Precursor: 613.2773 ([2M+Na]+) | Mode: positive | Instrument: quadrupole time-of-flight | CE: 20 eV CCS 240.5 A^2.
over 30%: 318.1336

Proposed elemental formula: C16H17N5O.
